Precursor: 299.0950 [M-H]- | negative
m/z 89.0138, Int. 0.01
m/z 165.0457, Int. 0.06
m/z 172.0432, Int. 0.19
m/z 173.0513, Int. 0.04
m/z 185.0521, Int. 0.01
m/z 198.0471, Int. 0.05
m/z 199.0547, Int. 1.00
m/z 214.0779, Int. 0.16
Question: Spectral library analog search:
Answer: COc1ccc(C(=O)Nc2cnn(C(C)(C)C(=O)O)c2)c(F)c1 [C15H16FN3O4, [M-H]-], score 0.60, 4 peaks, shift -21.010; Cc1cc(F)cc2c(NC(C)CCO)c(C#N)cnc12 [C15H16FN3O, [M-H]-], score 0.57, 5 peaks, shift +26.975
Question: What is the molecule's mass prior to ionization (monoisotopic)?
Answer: 300.1023
Question: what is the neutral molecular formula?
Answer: C15H13FN4O2
Question: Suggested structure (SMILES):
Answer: c1c(-c2nn(-c3ccc(F)cc3)cc2C(=O)O)c(C)nn1C
Question: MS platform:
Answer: Bruker timsTOF Pro 2
Question: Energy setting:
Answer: 40 eV
Question: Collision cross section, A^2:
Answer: 191.9
